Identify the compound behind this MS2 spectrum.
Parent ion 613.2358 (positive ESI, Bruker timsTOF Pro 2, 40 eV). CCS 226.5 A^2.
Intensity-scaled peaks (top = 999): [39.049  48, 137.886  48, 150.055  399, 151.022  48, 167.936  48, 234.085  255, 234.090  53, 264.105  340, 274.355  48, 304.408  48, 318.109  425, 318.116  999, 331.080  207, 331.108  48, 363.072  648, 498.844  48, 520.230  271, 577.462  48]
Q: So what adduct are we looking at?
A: [2M+Na]+
Q: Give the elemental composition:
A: C15H18FNO4
Q: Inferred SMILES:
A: COC(C)(C(=O)N1CCCC1C(=O)O)c1ccccc1F
